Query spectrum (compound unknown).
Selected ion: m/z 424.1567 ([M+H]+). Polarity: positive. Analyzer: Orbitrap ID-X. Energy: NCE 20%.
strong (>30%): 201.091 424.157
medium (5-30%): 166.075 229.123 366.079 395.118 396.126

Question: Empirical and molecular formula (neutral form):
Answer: C24H22FNO5
Question: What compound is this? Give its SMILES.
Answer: CCOc1c2c(c(OCC)c3ccccc13)C(=O)N(c1ccc(CC(=O)O)c(F)c1)C2
